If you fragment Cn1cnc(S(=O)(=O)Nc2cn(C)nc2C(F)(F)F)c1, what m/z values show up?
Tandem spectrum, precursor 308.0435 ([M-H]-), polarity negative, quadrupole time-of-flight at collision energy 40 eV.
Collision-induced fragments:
81.0463 55 C4H5N2-
96.0329 3
145.0080 100 C4H5N2O2S-
229.0581 7
293.0208 37 C8H6F3N5O2S-
308.0442 30 C9H9F3N5O2S-
